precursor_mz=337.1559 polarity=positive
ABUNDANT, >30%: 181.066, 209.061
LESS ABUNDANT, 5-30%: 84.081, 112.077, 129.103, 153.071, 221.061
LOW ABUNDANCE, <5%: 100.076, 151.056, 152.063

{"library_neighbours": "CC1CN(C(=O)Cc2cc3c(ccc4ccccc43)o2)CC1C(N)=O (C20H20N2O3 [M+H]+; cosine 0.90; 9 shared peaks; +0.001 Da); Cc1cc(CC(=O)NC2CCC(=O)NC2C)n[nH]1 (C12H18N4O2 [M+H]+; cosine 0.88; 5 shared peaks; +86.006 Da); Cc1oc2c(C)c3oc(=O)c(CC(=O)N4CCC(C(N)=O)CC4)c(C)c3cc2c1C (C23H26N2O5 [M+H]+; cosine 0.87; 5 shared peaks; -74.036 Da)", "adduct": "[M+H]+", "formula": "C20H20N2O3", "fragments": "221.061 C15H9O2+, 209.061 C14H9O2+, 181.066 C13H9O+, 153.071 C12H9+, 152.063 C12H8+, 129.103 C6H13N2O+, 112.077 C6H10NO+, 84.081 C5H10N+", "diagnostic_ions": "84.081 = tetrahydropyridinium (piperidine type)", "smiles": "NC(=O)C1CCCN(C(=O)Cc2cc3c(ccc4ccccc43)o2)C1", "instrument": "Bruker timsTOF Pro 2", "collision_energy": "40 eV", "ccs": "177.0"}
